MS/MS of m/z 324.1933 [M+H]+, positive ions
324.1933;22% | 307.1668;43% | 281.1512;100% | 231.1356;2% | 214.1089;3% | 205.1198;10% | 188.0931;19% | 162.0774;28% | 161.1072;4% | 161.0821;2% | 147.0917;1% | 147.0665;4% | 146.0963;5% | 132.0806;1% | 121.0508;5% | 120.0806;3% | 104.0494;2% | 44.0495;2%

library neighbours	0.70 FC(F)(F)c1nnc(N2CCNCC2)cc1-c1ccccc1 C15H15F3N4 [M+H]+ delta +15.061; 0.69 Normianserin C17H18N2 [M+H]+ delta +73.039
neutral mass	323.1858
candidate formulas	C14H30NO5P (-0.4 ppm), C17H21N7 (+0.6 ppm), C9H25N9O2S (+2.6 ppm); 12 CHNOPSFCl formulas within 5 ppm
formula	C17H21N7
fragments	307.1668 C17H19N6+, 281.1512 C15H17N6+, 162.0774 C7H8N5+
groups	primary amine; aniline nitrogen; benzene ring; piperazine; pyrazole; pyrimidine
smiles	NCCn1ncc2c(N3CCN(c4ccccc4)CC3)ncnc21
instrument	Orbitrap ID-X
collision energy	NCE 45%
